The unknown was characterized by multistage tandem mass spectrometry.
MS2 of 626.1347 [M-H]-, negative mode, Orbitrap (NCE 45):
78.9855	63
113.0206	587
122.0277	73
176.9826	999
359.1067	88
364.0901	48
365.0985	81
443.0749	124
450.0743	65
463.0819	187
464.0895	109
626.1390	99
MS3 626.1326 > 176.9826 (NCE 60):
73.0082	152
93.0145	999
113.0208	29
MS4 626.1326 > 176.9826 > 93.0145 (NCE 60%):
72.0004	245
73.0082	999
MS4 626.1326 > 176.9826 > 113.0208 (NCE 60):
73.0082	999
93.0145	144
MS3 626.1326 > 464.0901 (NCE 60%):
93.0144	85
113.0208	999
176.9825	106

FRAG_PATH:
C29H26F2N5O5S2- -(C23H23N5O3S)-> C6H3F2O2S- -(FHO2S)-> C6H2F-
C29H26F2N5O5S2- -(C23H23N5O3S)-> C6H3F2O2S- -(O2S)-> C6H3F2-
Empirical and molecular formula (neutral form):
C29H27F2N5O5S2
Structure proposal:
COc1ncc(-c2ccc3nccc(C#CCN4CCN(S(C)(=O)=O)CC4)c3c2)cc1NS(=O)(=O)c1ccc(F)cc1F
